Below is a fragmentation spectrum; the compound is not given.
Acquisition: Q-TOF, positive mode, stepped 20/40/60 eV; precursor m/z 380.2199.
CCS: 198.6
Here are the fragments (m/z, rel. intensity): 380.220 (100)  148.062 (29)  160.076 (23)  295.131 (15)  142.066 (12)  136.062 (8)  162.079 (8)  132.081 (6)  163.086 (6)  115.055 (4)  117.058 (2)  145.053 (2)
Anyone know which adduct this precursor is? [M+H]+
Base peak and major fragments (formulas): 295.131 C15H15N6O+; 163.086 C9H11N2O+; 162.079 C7H8N5+; 160.076 C10H10NO+; 148.062 C6H6N5+; 142.066 C10H8N+; 136.062 C5H6N5+; 132.081 C9H10N+
From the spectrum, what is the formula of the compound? C20H25N7O
What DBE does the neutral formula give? 12
Proposed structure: CC(C(=O)Nc1cccc(CN2CCCCC2)c1)n1cnc2c(N)ncnc21
Identity: 2-(6-amino-9H-purin-9-yl)-N-{3-[(piperidin-1-yl)methyl]phenyl}propanamide
